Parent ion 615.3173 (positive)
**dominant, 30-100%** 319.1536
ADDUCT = [2M+Na]+
FORMULA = C17H20N4O
PRECURSOR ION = C34H40N8NaO2+
FRAGMENTS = 319.1536 C17H20N4NaO+
INSTRUMENT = Bruker timsTOF Pro 2
COLLISION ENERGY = stepped 20/40/60 eV
CCS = 252.0
